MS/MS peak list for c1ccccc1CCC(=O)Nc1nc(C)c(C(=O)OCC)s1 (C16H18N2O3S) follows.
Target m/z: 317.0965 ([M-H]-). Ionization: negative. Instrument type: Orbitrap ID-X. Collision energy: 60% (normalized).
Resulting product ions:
Abundant (over 30%): 111.002 [C4H3N2S-]; 138.996 [C5H3N2OS-]; 173.071. Less abundant (5 to 30%): 113.017 [C4H5N2S-]. Low abundance (up to 5%): 41.014; 41.998 [CNO-]; 97.970; 137.988 [C5H2N2OS-]; 184.030 [C7H8N2O2S-]; 185.038 [C7H9N2O2S-].
